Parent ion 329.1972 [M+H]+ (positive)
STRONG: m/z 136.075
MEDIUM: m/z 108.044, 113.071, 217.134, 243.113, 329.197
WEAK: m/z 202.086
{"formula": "C18H24N4O2", "fragments": "136.075 C8H10NO+, 113.071 C5H9N2O+, 108.044 C6H6NO+", "groups": "amide, tertiary amine, pyridine, piperazine", "name": "1-[(6-ETHOXYPYRIDIN-3-YL)METHYL]-4-(1-METHYL-1H-PYRROLE-2-CARBONYL)PIPERAZINE", "smiles": "CCOc1ccc(CN2CCN(C(=O)c3cccn3C)CC2)cn1", "instrument": "Orbitrap ID-X", "collision_energy": "NCE 15"}
